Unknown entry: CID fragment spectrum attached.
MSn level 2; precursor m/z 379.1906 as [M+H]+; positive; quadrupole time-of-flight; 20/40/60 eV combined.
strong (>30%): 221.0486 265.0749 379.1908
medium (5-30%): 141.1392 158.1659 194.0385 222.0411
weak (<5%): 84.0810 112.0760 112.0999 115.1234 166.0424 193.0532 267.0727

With [M+H]+ as the ion type, we get M = 379.1906 - 1.0073 = 378.1833.
Taking C19H27ClN4O2 from the 77 candidates at 10 ppm (+2.8 ppm error, RDBE 8).
Given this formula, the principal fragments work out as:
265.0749 C13H14ClN2O2+, loss of C6H14N2
221.0486 C11H10ClN2O+, loss of C8H18N2O
194.0385 C10H9ClNO+, loss of C9H19N3O
158.1659 C8H20N3+, loss of C11H8ClNO2
141.1392 C8H17N2+, loss of C11H11ClN2O2
115.1234 C6H15N2+, loss of C13H13ClN2O2
112.0760 C6H10NO+, loss of C13H18ClN3O
84.0810 C5H10N+, loss of C14H18ClN3O2
Structural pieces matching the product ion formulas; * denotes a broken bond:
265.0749 *CCNC(=O)C1CCN(c2cccc(Cl)c2)C1=O
194.0385 *C1CCN(c2cccc(Cl)c2)C1=O
158.1659 *NCCN1CCN(CC)CC1
141.1392 *CCN1CCN(CC)CC1
In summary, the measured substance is CCN1CCN(CCNC(=O)C2CCN(c3cccc(Cl)c3)C2=O)CC1, of composition C19H27ClN4O2.
